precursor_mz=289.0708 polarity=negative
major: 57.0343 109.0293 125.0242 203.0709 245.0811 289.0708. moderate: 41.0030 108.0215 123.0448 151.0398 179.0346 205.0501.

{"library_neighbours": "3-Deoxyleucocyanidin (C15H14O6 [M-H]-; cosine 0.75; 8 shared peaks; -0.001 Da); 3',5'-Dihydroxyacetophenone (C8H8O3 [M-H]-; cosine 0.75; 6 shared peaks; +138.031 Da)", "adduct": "[M-H]-", "neutral_mass": "290.0790", "formula": "C15H14O6", "fragments": "245.0811 C14H13O4-, 203.0709 C12H11O3-, 109.0293 C6H5O2-", "class": "Phenylpropanoids and polyketides > Flavonoids > Flavans", "np_class": "Shikimates and Phenylpropanoids; Flavonoids", "smiles": "Oc1cc(O)c2c(c1)OC(c1ccc(O)c(O)c1)C(O)C2", "reported_from": "Camellia sinensis, Vitis vinifera, Malus pumila, Malus domestica and 506 more", "instrument": "Orbitrap ID-X, MSn scans merged into one pseudo-MS2", "collision_energy": "merged NCE 20/30/40/60"}
